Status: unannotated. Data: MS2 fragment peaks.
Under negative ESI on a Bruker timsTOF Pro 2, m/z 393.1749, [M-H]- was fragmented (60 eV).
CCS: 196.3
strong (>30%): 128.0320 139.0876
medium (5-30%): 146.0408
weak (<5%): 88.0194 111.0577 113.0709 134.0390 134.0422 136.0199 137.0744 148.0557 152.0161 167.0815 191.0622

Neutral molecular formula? C19H24F2N4O3. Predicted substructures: amide, lactam, urea, benzene ring, pyrrolidine, aryl fluoride. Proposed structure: CC(C)NC(=O)N1CCCC1C(=O)NC1CCN(c2c(F)cccc2F)C1=O. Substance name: (2S)-N2-[1-(2,6-difluorophenyl)-2-oxopyrrolidin-3-yl]-N1-(propan-2-yl)pyrrolidine-1,2-dicarboxamide.
